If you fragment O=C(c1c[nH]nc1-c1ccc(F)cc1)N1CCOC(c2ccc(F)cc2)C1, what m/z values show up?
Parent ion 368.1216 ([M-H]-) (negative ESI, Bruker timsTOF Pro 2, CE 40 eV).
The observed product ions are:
mass: 368.121; 161.052; 150.072; 160.044; 91.055; 132.038; 188.039
I(rel): 100; 41; 15; 15; 9; 9; 9
